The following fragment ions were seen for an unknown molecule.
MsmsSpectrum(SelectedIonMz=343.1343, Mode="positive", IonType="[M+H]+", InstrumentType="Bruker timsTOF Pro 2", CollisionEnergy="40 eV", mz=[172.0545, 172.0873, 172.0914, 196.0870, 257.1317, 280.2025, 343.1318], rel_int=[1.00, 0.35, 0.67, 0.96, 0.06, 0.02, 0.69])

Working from [M+H]+: M = 343.1343 - 1.0073 = 342.1270 Da.
72 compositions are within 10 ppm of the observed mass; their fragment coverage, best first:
C11H13F3N10 -1.9 ppm, 99%
C16H18N6OS +2.2 ppm, 99%
C15H19F5O3 +4.6 ppm, 99%
Fragment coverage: C16H18N6OS equals C11H13F3N10. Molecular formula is C16H18N6OS (+2.2 ppm, RDBE 11).
With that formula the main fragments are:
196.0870 C12H10N3+, loss of C4H9N3OS
172.0914 C7H14N3S+, loss of C9H5N3O
172.0873 C10H10N3+, loss of C6H9N3OS
172.0545 C6H10N3OS+, loss of C10H9N3
Fragments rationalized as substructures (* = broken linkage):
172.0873 *CC(*)c1n[nH]c(-c2ccccc2)n1
172.0545 *C(O)CN(*)c1nc(CC)ns1
Name: (3R,5S)-1-(3-ethyl-1,2,4-thiadiazol-5-yl)-5-(5-phenyl-1H-1,2,4-triazol-3-yl)pyrrolidin-3-ol; Formula: C16H18N6OS; SMILES: CCc1nsc(N2CC(O)CC2c2n[nH]c(-c3ccccc3)n2)n1
Stereochemistry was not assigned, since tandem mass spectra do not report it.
